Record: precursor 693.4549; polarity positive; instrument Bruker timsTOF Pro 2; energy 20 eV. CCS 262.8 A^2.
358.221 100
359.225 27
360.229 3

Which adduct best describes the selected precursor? [2M+Na]+
Formula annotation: C17H29N5O2
Fragmentation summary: 358.221 C17H29N5NaO2+
